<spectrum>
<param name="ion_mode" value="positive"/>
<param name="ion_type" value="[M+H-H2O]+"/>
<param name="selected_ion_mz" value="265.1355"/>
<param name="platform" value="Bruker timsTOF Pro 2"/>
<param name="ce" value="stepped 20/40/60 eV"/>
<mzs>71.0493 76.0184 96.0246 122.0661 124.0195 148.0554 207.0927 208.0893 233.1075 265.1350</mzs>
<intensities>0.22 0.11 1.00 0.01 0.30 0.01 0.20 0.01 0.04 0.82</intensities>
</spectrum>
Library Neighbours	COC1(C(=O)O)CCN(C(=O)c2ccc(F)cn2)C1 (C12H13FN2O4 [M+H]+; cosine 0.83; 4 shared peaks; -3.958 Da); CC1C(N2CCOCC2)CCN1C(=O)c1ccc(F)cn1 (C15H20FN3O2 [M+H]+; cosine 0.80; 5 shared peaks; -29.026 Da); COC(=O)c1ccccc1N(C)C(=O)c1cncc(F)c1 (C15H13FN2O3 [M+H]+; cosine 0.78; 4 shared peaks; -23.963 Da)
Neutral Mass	282.1380
Candidate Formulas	C11H20F2N2O4 (-1.2 ppm), C14H19FN2O3 (+2.9 ppm), C11H24Cl2N4 (+3.5 ppm), C14H22N2O2S (-5.0 ppm), C9H17F3N6O (-9.9 ppm); 25 CHNOPSFCl formulas within 10 ppm
Formula	C14H19FN2O3
Precursor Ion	C14H18FN2O2+
Smiles	COCC1CN(C(=O)c2ccc(F)cn2)CC(C)(C)O1
Name	4-(5-fluoropyridine-2-carbonyl)-6-(methoxymethyl)-2,2-dimethylmorpholine
